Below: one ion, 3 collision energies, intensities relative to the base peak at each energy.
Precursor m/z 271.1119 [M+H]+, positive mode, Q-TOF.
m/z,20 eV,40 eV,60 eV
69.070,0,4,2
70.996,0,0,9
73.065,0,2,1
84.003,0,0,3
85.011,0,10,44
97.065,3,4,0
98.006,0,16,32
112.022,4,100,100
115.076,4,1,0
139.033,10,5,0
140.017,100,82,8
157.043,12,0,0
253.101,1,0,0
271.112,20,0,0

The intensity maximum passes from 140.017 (C6H6NOS+) at low energy to 112.022 (C5H6NS+) at high energy.
fragments	157.043 C6H9N2OS+, 140.017 C6H6NOS+, 112.022 C5H6NS+, 98.006 C4H4NS+
formula	C12H18N2O3S
smiles	CC(C)(CCC(=O)O)NC(=O)CCc1cscn1
name	4-methyl-4-[3-(1,3-thiazol-4-yl)propanamido]pentanoic acid
